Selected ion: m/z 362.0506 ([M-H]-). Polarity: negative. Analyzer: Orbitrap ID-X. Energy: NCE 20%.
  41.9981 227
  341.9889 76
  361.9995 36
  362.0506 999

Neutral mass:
363.0582
Predicted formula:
C16H18BrN3O2
Major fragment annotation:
41.9981 CNO-
Loss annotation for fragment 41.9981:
C15H17BrN2O
Functional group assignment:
lactam, urea, benzene ring, aryl bromide
Enter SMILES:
CC(C)CN1CC2=C(C1=O)C(c1ccc(Br)cc1)NC(=O)N2
